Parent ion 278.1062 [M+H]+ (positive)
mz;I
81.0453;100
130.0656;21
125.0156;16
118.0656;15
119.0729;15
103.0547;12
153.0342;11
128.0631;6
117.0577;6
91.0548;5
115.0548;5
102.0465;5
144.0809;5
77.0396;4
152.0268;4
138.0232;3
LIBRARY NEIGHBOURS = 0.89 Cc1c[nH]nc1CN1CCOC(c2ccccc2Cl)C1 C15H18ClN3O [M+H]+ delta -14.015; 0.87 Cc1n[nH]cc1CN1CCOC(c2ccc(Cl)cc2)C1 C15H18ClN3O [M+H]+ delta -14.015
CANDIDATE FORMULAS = C14H16ClN3O (+2.6 ppm), C7H10F3N9 (-7.9 ppm), C17H12FN3 (-9.4 ppm); 28 CHNOPSFCl formulas within 10 ppm
FORMULA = C14H16ClN3O
DIAGNOSTIC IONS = 125.0156 = chlorobenzyl, 91.0548 = benzyl/tropylium
GROUPS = tertiary amine; benzene ring; morpholine; imidazole; aryl chloride
SMILES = Clc1ccc(C2CN(Cc3c[nH]cn3)CCO2)cc1
INSTRUMENT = Bruker timsTOF Pro 2
COLLISION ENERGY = 60 eV
CCS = 166.7
